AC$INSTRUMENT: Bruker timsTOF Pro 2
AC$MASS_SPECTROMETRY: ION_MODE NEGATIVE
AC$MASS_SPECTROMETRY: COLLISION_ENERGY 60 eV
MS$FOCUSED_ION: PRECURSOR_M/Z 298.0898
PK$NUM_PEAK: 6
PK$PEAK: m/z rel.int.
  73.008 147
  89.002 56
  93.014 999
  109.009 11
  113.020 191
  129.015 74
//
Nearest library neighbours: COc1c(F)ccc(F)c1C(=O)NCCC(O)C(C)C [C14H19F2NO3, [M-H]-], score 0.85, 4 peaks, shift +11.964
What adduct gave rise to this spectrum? [M-H]-
Neutral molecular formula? C14H15F2NO4
Elemental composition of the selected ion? C14H14F2NO4-
Elucidated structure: COc1c(F)ccc(F)c1C(=O)N1CCCC1CC(=O)O
